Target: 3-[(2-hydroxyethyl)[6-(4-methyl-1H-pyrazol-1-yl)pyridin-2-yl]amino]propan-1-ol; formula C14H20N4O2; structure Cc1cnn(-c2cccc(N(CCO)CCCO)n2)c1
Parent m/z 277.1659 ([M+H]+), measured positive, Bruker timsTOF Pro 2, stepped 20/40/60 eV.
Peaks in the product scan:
high (above 30% of base peak): m/z 259.157 [C14H19N4O+], 277.167 [C14H21N4O2+]
mid (5-30%): m/z 158.075, 187.099 [C10H11N4+], 199.099 [C11H11N4+], 201.114 [C11H13N4+], 215.130 [C12H15N4+], 231.125 [C12H15N4O+]
Collision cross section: 163.4
